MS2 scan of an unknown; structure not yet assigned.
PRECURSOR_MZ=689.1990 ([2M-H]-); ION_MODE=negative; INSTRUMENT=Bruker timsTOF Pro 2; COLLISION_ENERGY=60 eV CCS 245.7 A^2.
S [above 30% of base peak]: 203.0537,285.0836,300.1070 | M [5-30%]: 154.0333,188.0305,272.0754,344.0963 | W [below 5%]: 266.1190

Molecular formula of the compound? C18H19NO4S
Identify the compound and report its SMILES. COc1ccc(-c2cc(C(=O)N3CCCC3C(=O)O)sc2C)cc1
